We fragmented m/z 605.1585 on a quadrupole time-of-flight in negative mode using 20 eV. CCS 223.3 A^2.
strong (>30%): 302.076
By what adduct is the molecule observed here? [2M-H]-
Elemental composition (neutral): C12H12F3N3O3
Unsaturation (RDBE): 7
